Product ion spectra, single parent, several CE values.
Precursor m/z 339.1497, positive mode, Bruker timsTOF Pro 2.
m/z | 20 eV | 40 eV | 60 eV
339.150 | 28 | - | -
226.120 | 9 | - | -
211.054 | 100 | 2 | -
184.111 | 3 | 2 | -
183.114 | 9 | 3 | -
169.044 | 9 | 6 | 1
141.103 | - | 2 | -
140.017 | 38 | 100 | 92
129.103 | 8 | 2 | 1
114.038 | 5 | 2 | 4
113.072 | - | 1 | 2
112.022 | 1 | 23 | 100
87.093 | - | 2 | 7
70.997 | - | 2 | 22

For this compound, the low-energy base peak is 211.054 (C9H11N2O2S+) and the high-energy base peak is 112.022 (C5H6NS+).
ADDUCT: [M+H]+
FORMULA: C15H22N4O3S
SMILES: CC(=O)N1CCN(C(=O)CCNC(=O)c2sc(C)nc2C)CC1
